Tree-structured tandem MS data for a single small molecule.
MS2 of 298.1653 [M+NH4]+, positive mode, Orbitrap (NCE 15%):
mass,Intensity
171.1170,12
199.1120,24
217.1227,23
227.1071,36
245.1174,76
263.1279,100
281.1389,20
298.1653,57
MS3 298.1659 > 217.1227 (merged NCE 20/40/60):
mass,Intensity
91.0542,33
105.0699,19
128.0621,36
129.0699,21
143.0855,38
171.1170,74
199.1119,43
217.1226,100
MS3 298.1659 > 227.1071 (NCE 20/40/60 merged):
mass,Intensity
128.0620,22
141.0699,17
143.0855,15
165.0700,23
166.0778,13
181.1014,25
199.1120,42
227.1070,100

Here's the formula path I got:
C15H24NO5+ -(CH7NO3)-> C14H17O2+
C15H24NO5+ -(H9NO3)-> C15H15O2+
Neutral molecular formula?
C15H20O5
Write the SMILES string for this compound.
C=C1C(=O)OC2C1C(O)CC1(C)C(O)CCC(C=O)C21
